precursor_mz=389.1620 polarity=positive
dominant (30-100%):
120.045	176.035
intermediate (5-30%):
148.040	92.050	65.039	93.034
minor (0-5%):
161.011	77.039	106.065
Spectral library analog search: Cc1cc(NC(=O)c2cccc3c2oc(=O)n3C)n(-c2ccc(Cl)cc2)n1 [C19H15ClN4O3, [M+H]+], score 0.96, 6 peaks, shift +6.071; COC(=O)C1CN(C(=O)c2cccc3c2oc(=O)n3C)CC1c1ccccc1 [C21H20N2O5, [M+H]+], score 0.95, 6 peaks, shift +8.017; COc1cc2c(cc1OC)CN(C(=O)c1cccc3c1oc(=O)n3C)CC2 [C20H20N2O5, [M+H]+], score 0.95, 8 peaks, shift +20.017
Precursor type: [M+H]+
Exact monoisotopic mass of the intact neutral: 388.1535
Which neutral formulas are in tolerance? C22H20N4O3 (+3.0 ppm), C17H28F4OS2 (+7.6 ppm), C14H19F3N8O2 (-9.2 ppm); 116 CHNOPSFCl formulas within 10 ppm
Provide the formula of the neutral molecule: C22H20N4O3
Structure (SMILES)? CC1CC1c1cc(NC(=O)c2cccc3c2oc(=O)n3C)n(-c2ccccc2)n1
MS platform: Bruker timsTOF Pro 2
CE: 60 eV
Collision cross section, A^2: 194.6
